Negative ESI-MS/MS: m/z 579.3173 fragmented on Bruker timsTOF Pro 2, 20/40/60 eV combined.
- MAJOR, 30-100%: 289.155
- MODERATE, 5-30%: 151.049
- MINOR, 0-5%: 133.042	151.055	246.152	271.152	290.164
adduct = [2M-H]-
formula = C16H22N2O3
fragments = 289.155 C16H21N2O3-; 246.152 C15H20NO2-; 133.042 C7H5N2O-
smiles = c1(NC(=O)CC2CCCCC2C)ccc(O)cc1C(N)=O
